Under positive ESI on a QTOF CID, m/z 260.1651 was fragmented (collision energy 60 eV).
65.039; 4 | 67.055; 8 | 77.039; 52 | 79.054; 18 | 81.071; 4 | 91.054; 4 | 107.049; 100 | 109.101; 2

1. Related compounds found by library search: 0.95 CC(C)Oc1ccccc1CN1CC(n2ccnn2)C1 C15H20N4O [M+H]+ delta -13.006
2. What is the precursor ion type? [M+H-H2O]+
3. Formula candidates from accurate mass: C9H23N7OS (-0.3 ppm), C16H23NO3 (+2.1 ppm), C10H24N5O2P (+5.9 ppm), C14H20FN5 (-6.8 ppm); 8 CHNOPSFCl formulas within 10 ppm
4. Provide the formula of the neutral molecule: C16H23NO3
5. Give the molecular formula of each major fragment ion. 107.049 C7H7O+, 81.071 C6H9+, 79.054 C6H7+, 77.039 C6H5+, 67.055 C5H7+
6. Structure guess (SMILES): C1CCC(C(C)(O)CNC(=O)Cc2cccc(O)c2)C1
